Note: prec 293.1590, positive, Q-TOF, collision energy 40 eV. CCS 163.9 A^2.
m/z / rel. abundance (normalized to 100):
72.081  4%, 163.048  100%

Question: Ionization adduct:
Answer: [M+H]+
Question: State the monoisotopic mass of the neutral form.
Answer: 292.1511
Question: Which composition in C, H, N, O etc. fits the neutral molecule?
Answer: C12H19F3N4O
Question: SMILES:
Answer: CCCC(N)C(=O)N(C)Cc1cn(C)nc1C(F)(F)F
Question: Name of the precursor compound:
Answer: 2-amino-N-methyl-N-{[1-methyl-3-(trifluoromethyl)-1H-pyrazol-4-yl]methyl}pentanamide
